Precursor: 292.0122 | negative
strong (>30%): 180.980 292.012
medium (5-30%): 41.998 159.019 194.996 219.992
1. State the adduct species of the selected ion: [M-H]-
2. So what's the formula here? C12H8ClN3O4
3. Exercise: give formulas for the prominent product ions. 219.992 C9H3ClN3O2-, 194.996 C8H4ClN2O2-, 180.980 C7H2ClN2O2-, 159.019 C8H3N2O2-, 41.998 CNO-
4. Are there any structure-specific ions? 41.998 = cyanate
5. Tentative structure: O=C1CCC(N2C(=O)c3ccnc(Cl)c3C2=O)C(=O)N1
6. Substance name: 4-Chloro-2-(2,6-dioxopiperidin-3-yl)-1h-pyrrolo[3,4-c]pyridine-1,3(2h)-dione
7. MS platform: Orbitrap ID-X
8. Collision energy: merged NCE 20/30/60
